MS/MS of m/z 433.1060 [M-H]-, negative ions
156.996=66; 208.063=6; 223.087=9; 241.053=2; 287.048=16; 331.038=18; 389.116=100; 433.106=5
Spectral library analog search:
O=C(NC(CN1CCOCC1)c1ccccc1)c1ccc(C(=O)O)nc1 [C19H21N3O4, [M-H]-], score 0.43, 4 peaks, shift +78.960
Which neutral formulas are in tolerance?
C23H19ClN4O3 (-3.0 ppm), C20H22N2O7S (-3.4 ppm), C18H15N10O2P (+3.6 ppm), C18H16F2N6O5 (-4.0 ppm), C12H24ClFN6O6S (-4.1 ppm); 138 CHNOPSFCl formulas within 5 ppm
Proposed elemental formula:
C20H22N2O7S
In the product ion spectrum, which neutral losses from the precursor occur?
CO2 (carbon dioxide) to 389.116
Q: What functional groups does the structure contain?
carboxylic acid, ester, amide, aniline nitrogen, sulfonamide, benzene ring
Putative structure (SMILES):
CC(C)(C)C(=O)Oc1ccc(S(=O)(=O)Nc2ccccc2C(=O)NCC(=O)O)cc1
Library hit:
Sivelestat
Which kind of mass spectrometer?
Orbitrap ID-X
Energy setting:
NCE 30%
